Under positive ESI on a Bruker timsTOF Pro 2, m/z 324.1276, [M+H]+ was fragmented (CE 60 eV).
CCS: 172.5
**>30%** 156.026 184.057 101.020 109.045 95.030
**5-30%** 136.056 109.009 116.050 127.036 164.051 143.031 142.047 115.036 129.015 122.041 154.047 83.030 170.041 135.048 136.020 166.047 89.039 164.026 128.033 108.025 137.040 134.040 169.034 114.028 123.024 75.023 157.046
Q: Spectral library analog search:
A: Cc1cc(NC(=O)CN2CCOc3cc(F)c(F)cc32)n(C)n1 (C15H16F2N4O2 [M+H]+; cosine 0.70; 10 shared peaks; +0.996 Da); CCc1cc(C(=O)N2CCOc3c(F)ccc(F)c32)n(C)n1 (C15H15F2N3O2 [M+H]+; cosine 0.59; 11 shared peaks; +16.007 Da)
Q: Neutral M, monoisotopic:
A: 323.1194
Q: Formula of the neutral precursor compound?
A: C14H15F2N5O2
Q: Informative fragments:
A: 109.045 = fluorobenzyl
Q: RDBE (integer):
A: 9
Q: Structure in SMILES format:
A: CC(C)c1nnnn1CC(=O)N1CCOc2c(F)ccc(F)c21
